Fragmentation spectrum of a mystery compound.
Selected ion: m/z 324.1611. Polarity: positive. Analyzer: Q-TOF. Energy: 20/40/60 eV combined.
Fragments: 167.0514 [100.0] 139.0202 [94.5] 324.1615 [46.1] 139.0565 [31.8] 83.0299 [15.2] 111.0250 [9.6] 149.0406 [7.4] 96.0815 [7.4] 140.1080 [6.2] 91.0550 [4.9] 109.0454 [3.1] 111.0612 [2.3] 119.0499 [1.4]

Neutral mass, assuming [M+H]+: 324.1611 - 1.0073 = 323.1538 Da.
Of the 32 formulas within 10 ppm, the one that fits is C17H22FNO4 (+1.7 ppm, RDBE 7).
With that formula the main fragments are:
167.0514 C9H8FO2+, loss of C8H15NO2
149.0406 C9H6FO+, loss of C8H17NO3
139.0565 C8H8FO+, loss of C9H15NO3
139.0202 C7H4FO2+, loss of C10H19NO2
111.0250 C6H4FO+, loss of C11H19NO3
96.0815 C6H10N+, loss of C11H13FO4
83.0299 C5H4F+, loss of C12H19NO4
Rough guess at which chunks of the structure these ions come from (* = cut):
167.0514 *C(=O)c1cccc(F)c1OCC
139.0565 *c1cccc(F)c1OCC
139.0202 *Oc1c(F)cccc1C(*)=O
111.0250 *Oc1c(*)cccc1F
So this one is 3-[1-(2-ethoxy-3-fluorobenzoyl)piperidin-3-yl]propanoic acid, C17H22FNO4, with SMILES CCOc1c(F)cccc1C(=O)N1CCCC(CCC(=O)O)C1.
